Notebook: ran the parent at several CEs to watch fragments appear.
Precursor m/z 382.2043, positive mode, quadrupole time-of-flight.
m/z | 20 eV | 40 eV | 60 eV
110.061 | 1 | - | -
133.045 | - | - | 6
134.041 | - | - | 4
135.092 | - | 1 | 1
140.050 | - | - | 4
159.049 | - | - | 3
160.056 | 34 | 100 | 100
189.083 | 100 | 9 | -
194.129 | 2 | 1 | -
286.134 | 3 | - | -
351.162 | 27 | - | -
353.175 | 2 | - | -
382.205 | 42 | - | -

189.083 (C11H10FN2+) dominates at low energy and 160.056 (C10H7FN+) at high energy.
- Which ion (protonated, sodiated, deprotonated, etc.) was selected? [M+H]+
- what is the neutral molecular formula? C21H24FN5O
- What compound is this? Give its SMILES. Cc1c(C2C(CNCc3ccc(F)c4cccnc34)CC(=O)N2C)cnn1C
